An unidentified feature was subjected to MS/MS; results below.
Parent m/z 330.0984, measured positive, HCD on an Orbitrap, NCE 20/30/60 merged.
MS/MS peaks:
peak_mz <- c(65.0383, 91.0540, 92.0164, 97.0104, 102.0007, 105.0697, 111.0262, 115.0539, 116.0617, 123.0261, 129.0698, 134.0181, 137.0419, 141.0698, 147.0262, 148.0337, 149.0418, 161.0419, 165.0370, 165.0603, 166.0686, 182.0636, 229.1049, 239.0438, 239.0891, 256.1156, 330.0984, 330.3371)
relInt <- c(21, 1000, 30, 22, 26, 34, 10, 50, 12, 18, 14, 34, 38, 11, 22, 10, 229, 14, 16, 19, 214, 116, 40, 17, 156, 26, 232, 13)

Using [M+H-H2O]+, the arithmetic 330.0984 + 17.0033 gives 347.1017 Da for M.
We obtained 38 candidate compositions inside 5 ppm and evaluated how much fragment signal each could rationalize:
C18H21NO2S2 +0.9 ppm, 100%
C10H17N7O5S +1.4 ppm, 100%
C8H19F2N7O2S2 +2.1 ppm, 100%
C15H22FNO3S2 -2.4 ppm, 100%
Explained-intensity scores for C18H21NO2S2 and C10H17N7O5S are indistinguishable; the molecular formula is C18H21NO2S2 (+0.9 ppm, RDBE 9).
Main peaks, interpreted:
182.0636 C9H12NOS+, loss of C9H8S
166.0686 C9H12NS+, loss of C9H8OS
149.0418 C9H9S+, loss of C9H11NOS
137.0419 C8H9S+, loss of C10H11NOS
134.0181 C8H6S+, loss of C10H14NOS
92.0164 C2H6NOS+, loss of C16H14S
91.0540 C7H7+, loss of C11H13NOS2; benzyl/tropylium
Which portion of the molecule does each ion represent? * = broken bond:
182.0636 *NCC1(O)CCCc2sccc21
166.0686 *NCC1(*)CCCc2sccc21
149.0418 *CC1(*)CCCc2sccc21
137.0419 *CSCc1ccccc1
Output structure O=C(CSCc1ccccc1)NCC1(O)CCCc2sccc21, formula C18H21NO2S2.
